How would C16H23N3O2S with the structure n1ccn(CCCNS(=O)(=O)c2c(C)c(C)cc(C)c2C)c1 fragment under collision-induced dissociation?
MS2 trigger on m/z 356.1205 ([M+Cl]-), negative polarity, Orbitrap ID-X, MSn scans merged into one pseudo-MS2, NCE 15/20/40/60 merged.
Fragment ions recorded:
44.9977(23); 47.9674(3) = OS-; 63.9623(19) = O2S-
64.9701(25) = HO2S-; 67.0300(50) = C3H3N2-; 91.9812(5) = CH2NO2S-
150.0116(2); 166.0065(8); 180.0221(3)
212.0749(3) = C10H14NO2S-; 320.1438(100) = C16H22N3O2S-
